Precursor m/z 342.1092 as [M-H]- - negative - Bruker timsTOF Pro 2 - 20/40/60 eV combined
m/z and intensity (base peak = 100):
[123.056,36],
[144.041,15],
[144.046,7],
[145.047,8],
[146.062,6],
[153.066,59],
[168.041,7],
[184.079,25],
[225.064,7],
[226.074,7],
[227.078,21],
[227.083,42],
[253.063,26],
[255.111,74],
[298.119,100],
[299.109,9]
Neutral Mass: 343.1168
Precursor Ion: C17H16N3O5-
Formula: C17H17N3O5
Groups: carboxylic acid; amide; benzene ring
Smiles: CCn1nc(C(=O)NC(C(=O)O)c2ccc3c(c2)CCO3)ccc1=O
